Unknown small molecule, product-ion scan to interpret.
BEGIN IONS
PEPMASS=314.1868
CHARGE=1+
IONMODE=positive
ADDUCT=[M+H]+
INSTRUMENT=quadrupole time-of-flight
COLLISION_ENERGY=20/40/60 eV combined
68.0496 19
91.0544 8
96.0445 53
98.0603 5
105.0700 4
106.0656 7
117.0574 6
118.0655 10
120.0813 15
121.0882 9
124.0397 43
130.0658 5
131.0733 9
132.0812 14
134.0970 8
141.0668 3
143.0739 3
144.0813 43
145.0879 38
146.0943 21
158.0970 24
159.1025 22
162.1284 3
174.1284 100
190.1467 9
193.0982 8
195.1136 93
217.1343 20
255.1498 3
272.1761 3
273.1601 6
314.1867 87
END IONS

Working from [M+H]+: M = 314.1868 - 1.0073 = 313.1795 Da.
Of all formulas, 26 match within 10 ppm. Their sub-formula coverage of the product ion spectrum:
C18H23N3O2 +1.6 ppm, 85%
C15H24FN3O3 -2.1 ppm, 75%
C8H21F2N9O2 +2.9 ppm, 62%
C11H20FN9O +6.5 ppm, 61%
C15H27N3O2S -9.2 ppm, 68%
Formula C18H23N3O2 matches the most product ion signal (+1.6 ppm, 9 rings plus double bonds).
Given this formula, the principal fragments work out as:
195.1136 C10H15N2O2+, loss of C8H9N
174.1284 C12H16N+, loss of C6H8N2O2
144.0813 C10H10N+, loss of C8H14N2O2
124.0397 C6H6NO2+, loss of C12H18N2
96.0445 C5H6NO+, loss of C13H18N2O
Structure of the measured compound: 4-(2,4-dimethyl-1,3-oxazole-5-carbonyl)-3-ethyl-1-methyl-2,3,4,5-tetrahydro-1H-1,4-benzodiazepine, C18H23N3O2, CCC1CN(C)c2ccccc2CN1C(=O)c1oc(C)nc1C.
